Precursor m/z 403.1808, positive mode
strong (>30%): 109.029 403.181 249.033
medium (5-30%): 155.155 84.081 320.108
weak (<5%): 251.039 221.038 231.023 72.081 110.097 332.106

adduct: [M+H]+
candidate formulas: C15H30O12 (-0.5 ppm), C16H29ClF2N2O5 (+0.5 ppm), C17H33ClF2N2S2 (-1.6 ppm), C20H26N4O3S (+2.4 ppm), C13H27FN4O9 (-6.7 ppm); 121 CHNOPSFCl formulas within 10 ppm
formula: C20H26N4O3S
diagnostic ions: 84.081 = tetrahydropyridinium (piperidine type)
smiles: Cc1occc1C(=O)Nc1nc(CC(=O)N2CCC(N3CCCC3)CC2)cs1
instrument: Bruker timsTOF Pro 2
collision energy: 20/40/60 eV combined
ccs: 190.4
